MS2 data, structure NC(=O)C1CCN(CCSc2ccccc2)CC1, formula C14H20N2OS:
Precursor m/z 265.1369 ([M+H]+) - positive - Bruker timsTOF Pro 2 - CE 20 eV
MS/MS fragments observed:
peaks <- data.frame(productMz = c(109.0114, 135.0277, 137.0425, 155.1187, 248.1121, 265.1373),
  I = c(0.053, 0.065, 1.000, 0.023, 0.094, 0.468))
Ion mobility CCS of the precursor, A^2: 159.7
